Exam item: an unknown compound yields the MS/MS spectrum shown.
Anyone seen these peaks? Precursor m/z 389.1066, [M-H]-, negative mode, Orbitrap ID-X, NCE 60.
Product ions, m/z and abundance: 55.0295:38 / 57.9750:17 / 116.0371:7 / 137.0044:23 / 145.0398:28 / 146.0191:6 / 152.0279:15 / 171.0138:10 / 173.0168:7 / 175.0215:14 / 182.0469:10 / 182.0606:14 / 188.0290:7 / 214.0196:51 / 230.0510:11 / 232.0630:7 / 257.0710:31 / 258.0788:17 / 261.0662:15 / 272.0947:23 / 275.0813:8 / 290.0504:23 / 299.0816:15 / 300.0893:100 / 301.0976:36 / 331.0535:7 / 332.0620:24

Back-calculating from [M-H]-, 389.1066 + 1.0073 yields a neutral mass of 390.1139 Da.
Mass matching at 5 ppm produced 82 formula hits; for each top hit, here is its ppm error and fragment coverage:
C14H15FN10OS +1.0 ppm, 95%
C11H16F2N10O2S -2.0 ppm, 100%
C21H18N4O2S -3.0 ppm, 98%
Fragment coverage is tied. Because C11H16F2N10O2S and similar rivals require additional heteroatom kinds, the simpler C21H18N4O2S is chosen (-3.0 ppm; RDBE 15).
The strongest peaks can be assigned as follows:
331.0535 C19H11N2O2S-, loss of C2H6N2
261.0662 C16H9N2O2-, loss of C5H8N2S
232.0630 C15H8N2O-, loss of C6H9N2OS
145.0398 C8H5N2O-, loss of C13H12N2OS
116.0371 C7H4N2-, loss of C14H13N2O2S
Fragment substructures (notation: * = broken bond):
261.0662 *c1nc2ccccc2c(=O)n1-c1ccc(C(C)=O)cc1
145.0398 *c1nc2ccccc2c(=O)n1*
Best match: 3-(4-acetylphenyl)-2-[4-methyl-2-(methylamino)-1,3-thiazol-5-yl]-4(3H)-quinazolinone (C21H18N4O2S), SMILES CNc1nc(C)c(-c2nc3ccccc3c(=O)n2-c2ccc(C(C)=O)cc2)s1
